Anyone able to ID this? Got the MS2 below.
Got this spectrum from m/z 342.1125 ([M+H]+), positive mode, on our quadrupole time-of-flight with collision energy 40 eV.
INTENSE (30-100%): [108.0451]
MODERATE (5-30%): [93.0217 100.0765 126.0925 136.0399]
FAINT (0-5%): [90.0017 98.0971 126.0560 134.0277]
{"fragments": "136.0399 C7H6NO2+, 108.0451 C6H6NO+, 93.0217 C5H3NO+", "formula": "C14H19N3O5S", "rdbe": "7", "groups": "amide, methoxy, sulfonamide, pyridine, morpholine", "smiles": "COc1cccc(C(=O)N2CC(S(=O)(=O)N3CCOCC3)C2)n1"}
